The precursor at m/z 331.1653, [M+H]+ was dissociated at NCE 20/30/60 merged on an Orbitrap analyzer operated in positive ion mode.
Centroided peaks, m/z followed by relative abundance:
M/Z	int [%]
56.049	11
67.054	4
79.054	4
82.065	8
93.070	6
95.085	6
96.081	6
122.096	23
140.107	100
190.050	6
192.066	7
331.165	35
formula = C18H22N2O4
smiles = COC(=O)c1cc2cc(NC(=O)CCC3CCNCC3)ccc2o1
